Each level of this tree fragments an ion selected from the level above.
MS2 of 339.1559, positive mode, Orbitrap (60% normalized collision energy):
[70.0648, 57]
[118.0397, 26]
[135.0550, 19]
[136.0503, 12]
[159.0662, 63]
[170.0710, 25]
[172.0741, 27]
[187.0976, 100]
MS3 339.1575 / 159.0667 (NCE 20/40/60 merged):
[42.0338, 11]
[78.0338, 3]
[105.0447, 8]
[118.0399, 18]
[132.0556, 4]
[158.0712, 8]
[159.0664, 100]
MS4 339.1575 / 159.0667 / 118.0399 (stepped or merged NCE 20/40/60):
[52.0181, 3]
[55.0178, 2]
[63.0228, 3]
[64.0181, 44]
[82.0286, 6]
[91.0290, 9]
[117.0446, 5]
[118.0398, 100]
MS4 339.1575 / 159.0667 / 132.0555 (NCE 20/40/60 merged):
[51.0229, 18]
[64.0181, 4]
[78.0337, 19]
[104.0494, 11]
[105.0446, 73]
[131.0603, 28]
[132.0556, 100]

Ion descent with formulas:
C17H19N6O2+, minus C9H12N2O2 gives C8H7N4+, minus C2H3N gives C6H4N3+
C17H19N6O2+, minus C9H12N2O2 gives C8H7N4+, minus CHN gives C7H6N3+
Adduct: [M+H]+
Formula: C17H18N6O2
Smiles: C(=O)(NC)c1cc(OC2CCN(c3ncnc4[nH]ccc34)C2)ccn1
